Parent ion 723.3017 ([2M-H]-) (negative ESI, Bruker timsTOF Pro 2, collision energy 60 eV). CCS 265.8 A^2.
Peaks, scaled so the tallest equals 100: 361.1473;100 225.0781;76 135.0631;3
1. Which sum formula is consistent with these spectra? C21H19FN4O
2. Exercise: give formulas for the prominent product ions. 361.1473 C21H18FN4O-, 225.0781 C12H9N4O-
3. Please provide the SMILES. O=C(Nc1cccc(-c2nc(C3CC3)n[nH]2)c1)C1(c2cccc(F)c2)CC1
